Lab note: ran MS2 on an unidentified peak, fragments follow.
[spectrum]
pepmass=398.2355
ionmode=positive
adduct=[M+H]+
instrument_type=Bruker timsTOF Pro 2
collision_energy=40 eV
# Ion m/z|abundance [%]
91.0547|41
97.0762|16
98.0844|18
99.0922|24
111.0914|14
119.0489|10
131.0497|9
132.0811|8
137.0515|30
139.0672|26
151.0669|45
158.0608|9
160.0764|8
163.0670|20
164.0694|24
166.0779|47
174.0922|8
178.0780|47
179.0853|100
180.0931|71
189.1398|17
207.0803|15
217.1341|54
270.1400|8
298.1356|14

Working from [M+H]+: M = 398.2355 - 1.0073 = 397.2282 Da.
The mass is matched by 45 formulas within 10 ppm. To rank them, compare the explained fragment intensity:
C22H28FN5O +1.1 ppm, 100%
C17H31N7O2S +5.6 ppm, 84%
C19H29F2N5O2 -1.8 ppm, 80%
In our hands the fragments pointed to C22H28FN5O: +1.1 ppm, RDBE 11.
MS2 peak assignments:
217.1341 C13H17N2O+, loss of C9H12FN3
180.0931 C9H11FN3+, loss of C13H18N2O
178.0780 C9H9FN3+, loss of C13H20N2O
166.0779 C8H9FN3+, loss of C14H20N2O
151.0669 C8H8FN2+, loss of C14H21N3O
Putative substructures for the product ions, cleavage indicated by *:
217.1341 *C(=O)c1ccc(CN2CCN(C)CC2)cc1
180.0931 *N1CCN(c2ccc(F)cn2)CC1
178.0780 *N1CCN(c2ccc(F)cn2)CC1
Annotation: CN1CCN(Cc2ccc(C(=O)N3CCN(c4ccc(F)cn4)CC3)cc2)CC1, C22H28FN5O
